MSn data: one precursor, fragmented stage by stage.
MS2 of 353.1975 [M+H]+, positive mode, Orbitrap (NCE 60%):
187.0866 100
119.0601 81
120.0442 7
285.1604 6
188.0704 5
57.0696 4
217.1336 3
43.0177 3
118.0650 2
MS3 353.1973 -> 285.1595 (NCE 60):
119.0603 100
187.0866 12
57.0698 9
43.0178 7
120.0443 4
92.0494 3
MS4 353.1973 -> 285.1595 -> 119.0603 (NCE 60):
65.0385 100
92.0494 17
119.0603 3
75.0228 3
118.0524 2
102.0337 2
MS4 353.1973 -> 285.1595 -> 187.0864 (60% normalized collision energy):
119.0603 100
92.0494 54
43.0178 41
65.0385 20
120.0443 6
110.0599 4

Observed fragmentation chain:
C20H25N4O2+ -(C3H4N2)-> C17H21N2O2+ -(C6H10O)-> C11H11N2O+
{"formula": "C20H24N4O2", "name": "3,3-DIMETHYL-N-(4-{5-METHYL-4-[(1H-PYRAZOL-1-YL)METHYL]-1,3-OXAZOL-2-YL}PHENYL)BUTANAMIDE", "smiles": "Cc1oc(-c2ccc(NC(=O)CC(C)(C)C)cc2)nc1Cn1cccn1"}
